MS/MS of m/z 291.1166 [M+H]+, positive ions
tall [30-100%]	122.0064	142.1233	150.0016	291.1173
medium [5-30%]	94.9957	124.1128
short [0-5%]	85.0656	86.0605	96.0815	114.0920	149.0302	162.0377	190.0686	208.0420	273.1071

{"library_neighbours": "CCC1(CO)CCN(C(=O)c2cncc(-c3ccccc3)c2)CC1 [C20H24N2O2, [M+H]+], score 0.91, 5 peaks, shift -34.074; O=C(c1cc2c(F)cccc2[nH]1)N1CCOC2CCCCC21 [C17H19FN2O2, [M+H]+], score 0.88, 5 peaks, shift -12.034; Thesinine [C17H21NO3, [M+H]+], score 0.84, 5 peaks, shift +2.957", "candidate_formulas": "C15H18N2O2S (+1.5 ppm), C12H19FN2O3S (-2.5 ppm), C12H16F6O (-4.2 ppm); 38 CHNOPSFCl formulas within 10 ppm", "formula": "C15H18N2O2S", "fragments": "150.0016 C7H4NOS+, 142.1233 C8H16NO+, 124.1128 C8H14N+, 122.0064 C6H4NS+, 114.0920 C6H12NO+", "smiles": "CC1CN(C(=O)c2cc3sccc3[nH]2)CC2(CCC2)O1", "name": "6-methyl-8-{4H-thieno[3,2-b]pyrrole-5-carbonyl}-5-oxa-8-azaspiro[3.5]nonane", "instrument": "Bruker timsTOF Pro 2", "collision_energy": "stepped 20/40/60 eV", "ccs": "168.7"}
